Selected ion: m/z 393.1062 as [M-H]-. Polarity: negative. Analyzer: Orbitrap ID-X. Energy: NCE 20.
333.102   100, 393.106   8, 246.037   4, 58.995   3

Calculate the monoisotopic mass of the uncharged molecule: 394.1133
Q: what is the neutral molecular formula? C17H22N4O3S2
Can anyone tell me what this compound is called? N-(3,5-DIMETHYLPHENYL)-1-METHYL-3-(THIOMORPHOLINE-4-SULFONYL)-1H-PYRAZOLE-4-CARBOXAMIDE
Translate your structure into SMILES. Cc1cc(C)cc(NC(=O)c2cn(C)nc2S(=O)(=O)N2CCSCC2)c1
